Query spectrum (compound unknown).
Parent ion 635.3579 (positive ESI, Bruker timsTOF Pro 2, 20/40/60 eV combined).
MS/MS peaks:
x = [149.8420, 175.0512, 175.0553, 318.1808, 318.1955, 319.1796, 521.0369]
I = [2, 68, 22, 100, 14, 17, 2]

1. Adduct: [2M+H]+
2. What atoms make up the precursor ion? C34H47N6O6+
3. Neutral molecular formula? C17H23N3O3
4. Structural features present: amide, benzene ring, pyrrolidine, imidazole
5. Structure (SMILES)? CC(C)COC1CCN(C(=O)c2ccc3[nH]c(=O)n(C)c3c2)C1
